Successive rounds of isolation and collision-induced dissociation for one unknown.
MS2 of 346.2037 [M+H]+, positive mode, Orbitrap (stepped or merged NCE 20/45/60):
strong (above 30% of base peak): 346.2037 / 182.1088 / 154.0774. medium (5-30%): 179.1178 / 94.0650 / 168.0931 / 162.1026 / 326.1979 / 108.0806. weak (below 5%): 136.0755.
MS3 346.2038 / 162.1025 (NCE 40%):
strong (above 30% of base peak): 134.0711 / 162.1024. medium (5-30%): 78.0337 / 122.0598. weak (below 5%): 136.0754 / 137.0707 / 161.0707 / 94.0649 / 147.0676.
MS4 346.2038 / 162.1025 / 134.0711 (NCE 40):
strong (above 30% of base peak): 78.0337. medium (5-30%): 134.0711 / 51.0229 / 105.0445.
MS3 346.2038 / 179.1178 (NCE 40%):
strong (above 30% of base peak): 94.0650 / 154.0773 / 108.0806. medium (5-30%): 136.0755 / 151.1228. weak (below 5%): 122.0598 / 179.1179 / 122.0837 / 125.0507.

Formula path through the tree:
C18H25FN5O+, minus C9H13FN2O gives C9H12N3+, minus C2H4 gives C7H8N3+
C18H25FN5O+, minus C8H10FN3 gives C10H15N2O+
Composition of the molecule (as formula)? C18H24FN5O. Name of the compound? 4-{[4-(6-ethyl-5-fluoropyrimidin-4-yl)-1,4-diazepan-1-yl]methyl}-1-methyl-1,2-dihydropyridin-2-one. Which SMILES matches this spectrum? CCc1ncnc(N2CCCN(Cc3ccn(C)c(=O)c3)CC2)c1F.
